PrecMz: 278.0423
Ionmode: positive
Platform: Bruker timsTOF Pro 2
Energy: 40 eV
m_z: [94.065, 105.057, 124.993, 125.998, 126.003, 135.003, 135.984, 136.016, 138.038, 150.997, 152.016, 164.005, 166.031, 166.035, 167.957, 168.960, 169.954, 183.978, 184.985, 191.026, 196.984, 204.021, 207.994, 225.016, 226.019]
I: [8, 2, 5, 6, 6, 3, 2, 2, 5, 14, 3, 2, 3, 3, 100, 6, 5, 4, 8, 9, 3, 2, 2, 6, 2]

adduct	[M+H]+
neutral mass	277.0344
precursor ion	C12H12N3OS2+
formula	C12H11N3OS2
rdbe	9
smiles	C=CCn1c(SCCC#N)nc2sccc2c1=O
